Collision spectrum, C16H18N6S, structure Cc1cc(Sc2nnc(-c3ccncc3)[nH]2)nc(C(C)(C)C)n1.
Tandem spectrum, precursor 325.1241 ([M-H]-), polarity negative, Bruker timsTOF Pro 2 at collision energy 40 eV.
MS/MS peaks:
325.1238 62 C16H17N6S-
309.0917 48 C15H13N6S-
293.1519 62
189.1144 47
181.0806 81 C9H13N2S-
177.0240 100 C7H5N4S-
176.0160 45 C7H4N4S-
148.0099 67
Ion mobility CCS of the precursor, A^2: 188.4
